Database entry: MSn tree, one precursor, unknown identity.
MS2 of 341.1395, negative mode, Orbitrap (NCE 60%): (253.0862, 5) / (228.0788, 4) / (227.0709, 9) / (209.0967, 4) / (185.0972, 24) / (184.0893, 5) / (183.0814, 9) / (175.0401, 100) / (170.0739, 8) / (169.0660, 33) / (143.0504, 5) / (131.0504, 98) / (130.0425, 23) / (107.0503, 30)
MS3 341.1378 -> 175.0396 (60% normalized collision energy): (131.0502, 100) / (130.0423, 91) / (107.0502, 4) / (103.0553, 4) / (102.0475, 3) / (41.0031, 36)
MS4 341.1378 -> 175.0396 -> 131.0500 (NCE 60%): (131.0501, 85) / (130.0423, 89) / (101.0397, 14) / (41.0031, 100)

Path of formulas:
C20H21O5- -(C10H14O2)-> C10H7O3- -(CO2)-> C9H7O-
{"adduct": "[M-H]-", "formula": "C20H22O5", "class": "Phenylpropanoids and polyketides > Coumarins and derivatives > Hydroxycoumarins", "smiles": "C=CC(C)(CC1CC(C)C(=O)O1)c1c(O)c2c(C)cccc2oc1=O"}
